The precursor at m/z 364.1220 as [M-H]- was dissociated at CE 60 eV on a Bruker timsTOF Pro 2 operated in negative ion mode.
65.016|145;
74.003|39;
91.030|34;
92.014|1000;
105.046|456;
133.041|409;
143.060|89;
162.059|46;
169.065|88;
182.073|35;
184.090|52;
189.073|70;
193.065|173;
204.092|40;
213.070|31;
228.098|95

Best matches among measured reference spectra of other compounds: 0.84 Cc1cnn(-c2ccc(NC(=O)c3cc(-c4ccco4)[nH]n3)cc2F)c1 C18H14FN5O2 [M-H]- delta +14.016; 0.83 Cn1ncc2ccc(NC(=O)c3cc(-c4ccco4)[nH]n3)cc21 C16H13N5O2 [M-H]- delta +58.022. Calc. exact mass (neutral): 365.1288. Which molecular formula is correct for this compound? C19H16FN5O2. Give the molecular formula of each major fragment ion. 204.092 C11H11FN3-, 133.041 C7H5N2O-, 105.046 C6H5N2-. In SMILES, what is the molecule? c1c(C(=O)Nc2ccc(-n3nc(C)cc3C)c(F)c2)n[nH]c1-c1ccco1.
